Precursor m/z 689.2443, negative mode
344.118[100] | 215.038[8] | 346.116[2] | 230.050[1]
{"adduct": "[2M-H]-", "formula": "C15H23NO6S", "name": "(2S)-2-(4,5-dimethoxy-2-methylbenzenesulfonamido)-3,3-dimethylbutanoic acid", "smiles": "COc1cc(C)c(S(=O)(=O)NC(C(=O)O)C(C)(C)C)cc1OC", "instrument": "Bruker timsTOF Pro 2", "collision_energy": "40 eV", "ccs": "242.9"}
